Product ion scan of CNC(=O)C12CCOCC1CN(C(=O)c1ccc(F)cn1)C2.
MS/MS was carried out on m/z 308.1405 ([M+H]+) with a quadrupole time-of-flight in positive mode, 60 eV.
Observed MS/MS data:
76.019 12
80.050 4
96.025 100 C5H3FN+
124.021 5 C6H3FNO+
CCS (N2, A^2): 167.1
